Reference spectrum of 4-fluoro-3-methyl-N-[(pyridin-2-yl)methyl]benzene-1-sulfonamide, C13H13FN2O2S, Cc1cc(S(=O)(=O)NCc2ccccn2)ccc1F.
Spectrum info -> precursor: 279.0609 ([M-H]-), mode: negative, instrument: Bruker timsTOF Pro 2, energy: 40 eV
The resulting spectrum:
(63.9627,0.032) O2S-;(109.0457,1.000) C7H6F-;(173.0045,0.045);(173.0071,0.176);(173.0122,0.098)
CCS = 163.5
